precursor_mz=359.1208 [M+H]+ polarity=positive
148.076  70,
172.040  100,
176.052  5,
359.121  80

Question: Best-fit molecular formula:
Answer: C19H16F2N2O3
Question: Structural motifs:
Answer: amide; benzene ring; pyridine
Question: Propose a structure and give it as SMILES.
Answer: O=C(NCCc1ccccc1OC(F)F)c1c[nH]c(=O)c2ccccc12
Question: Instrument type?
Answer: Bruker timsTOF Pro 2
Question: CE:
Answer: 20 eV
Question: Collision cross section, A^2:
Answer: 178.9
